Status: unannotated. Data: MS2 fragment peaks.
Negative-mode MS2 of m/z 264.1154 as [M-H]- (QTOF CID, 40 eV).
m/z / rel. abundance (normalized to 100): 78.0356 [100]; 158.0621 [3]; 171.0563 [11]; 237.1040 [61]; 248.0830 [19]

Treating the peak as [M-H]- leaves a neutral of 264.1154 + 1.0073 = 265.1227 Da.
Mass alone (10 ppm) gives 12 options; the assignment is C16H15N3O, error +4.4 ppm, RDBE 11.
Key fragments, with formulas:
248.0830 C15H10N3O-, loss of CH4
237.1040 C15H13N2O-, loss of hydrogen cyanide (CHN)
171.0563 C10H7N2O-, loss of C6H7N
158.0621 C10H8NO-, loss of C6H6N2
78.0356 C5H4N-, loss of C11H10N2O
Cleavage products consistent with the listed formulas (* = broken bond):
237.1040 *C(C)(C)c1ccc(NC(=O)c2ccncc2)cc1
158.0621 *C(=O)Nc1ccc(C(*)(C)C)cc1
78.0356 *c1ccncc1
These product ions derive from c1cc(C(=O)Nc2ccc(C(C)(C)C#N)cc2)ccn1, molecular formula C16H15N3O.
